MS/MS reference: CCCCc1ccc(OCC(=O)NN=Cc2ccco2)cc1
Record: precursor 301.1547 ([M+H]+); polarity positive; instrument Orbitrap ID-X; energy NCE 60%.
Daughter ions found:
• 161.107 ... 0.10 C10H13N2+
• 123.055 ... 1.00 C6H7N2O+
• 121.064 ... 0.12 C8H9O+
• 121.028 ... 0.58
• 110.047 ... 0.20 C5H6N2O+
• 108.044 ... 0.12
• 107.049 ... 0.15 C7H7O+
• 105.044 ... 0.22 C6H5N2+
• 96.044 ... 0.12 C5H6NO+
• 95.060 ... 0.15 C5H7N2+
• 95.036 ... 0.60 C5H5NO+
• 94.041 ... 0.35 C6H6O+
• 94.028 ... 0.47 C5H4NO+
• 93.069 ... 0.18 C7H9+
• 91.054 ... 0.71 C7H7+
• 81.044 ... 0.13 C4H5N2+
• 81.033 ... 0.21
• 79.054 ... 0.12 C6H7+
• 68.049 ... 0.15 C4H6N+
• 65.038 ... 0.12 C5H5+
